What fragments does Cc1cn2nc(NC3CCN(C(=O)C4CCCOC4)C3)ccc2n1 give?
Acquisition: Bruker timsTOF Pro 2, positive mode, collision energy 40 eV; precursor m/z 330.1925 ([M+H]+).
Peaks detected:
mz,intensity
330.1928,58
218.1404,90
201.1144,21
190.1098,8
189.1126,12
175.0984,4
173.0824,11
149.0830,100
134.0721,9
85.0652,14
70.0656,11
67.0544,6
CCS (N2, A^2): 184.8
